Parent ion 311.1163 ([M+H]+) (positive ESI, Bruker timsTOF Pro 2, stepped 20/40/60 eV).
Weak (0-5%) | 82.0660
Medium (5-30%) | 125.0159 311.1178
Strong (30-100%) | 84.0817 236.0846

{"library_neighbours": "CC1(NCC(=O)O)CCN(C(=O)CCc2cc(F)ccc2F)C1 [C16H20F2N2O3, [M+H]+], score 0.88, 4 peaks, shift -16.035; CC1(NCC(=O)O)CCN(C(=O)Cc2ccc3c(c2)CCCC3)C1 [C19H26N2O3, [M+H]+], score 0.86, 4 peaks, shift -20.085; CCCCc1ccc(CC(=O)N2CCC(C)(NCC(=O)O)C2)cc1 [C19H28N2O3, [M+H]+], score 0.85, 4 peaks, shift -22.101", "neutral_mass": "310.1084", "candidate_formulas": "C12H20ClFN2O4 (-1.7 ppm), C15H19ClN2O3 (+1.9 ppm), C7H17F3N4O6 (-3.2 ppm), C10H19ClF4N2O2 (+6.1 ppm), C10H19FN4O4S (-6.7 ppm); 46 CHNOPSFCl formulas within 10 ppm", "formula": "C15H19ClN2O3", "fragments": "236.0846 C13H15ClNO+; 125.0159 C7H6Cl+; 84.0817 C5H10N+; 82.0660 C5H8N+", "neutral_losses": "C2H5NO2 (glycine) to 236.0846", "diagnostic_ions": "125.0159 = chlorobenzyl", "smiles": "CC1(NCC(=O)O)CCN(C(=O)Cc2cccc(Cl)c2)C1"}
